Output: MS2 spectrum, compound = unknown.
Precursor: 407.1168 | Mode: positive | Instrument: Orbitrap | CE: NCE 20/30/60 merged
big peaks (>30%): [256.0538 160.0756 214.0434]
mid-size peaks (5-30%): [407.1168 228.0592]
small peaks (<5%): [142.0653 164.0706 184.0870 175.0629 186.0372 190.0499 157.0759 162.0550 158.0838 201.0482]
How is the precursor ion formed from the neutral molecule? [M+H]+. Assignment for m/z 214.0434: C11H8N3S+. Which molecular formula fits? C21H18N4O3S. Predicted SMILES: Cc1cc2nnc(SCC(=O)Nc3ccc4c(c3)OCCO4)n2c2ccccc12.
